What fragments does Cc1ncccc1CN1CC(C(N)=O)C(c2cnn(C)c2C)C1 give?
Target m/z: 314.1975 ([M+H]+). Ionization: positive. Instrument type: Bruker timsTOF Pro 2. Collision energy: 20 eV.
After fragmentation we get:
| m/z | rel. int. | ion |
|---|---|---|
| 106.066 | 21 | C7H8N+ |
| 108.081 | 100 | C7H10N+ |
| 180.114 | 3 | C9H14N3O+ |
| 192.114 | 3 | C10H14N3O+ |
| 207.125 | 10 | C10H15N4O+ |
| 209.140 | 31 | C10H17N4O+ |
| 297.172 | 4 | C17H21N4O+ |
| 314.198 | 46 | C17H24N5O+ |
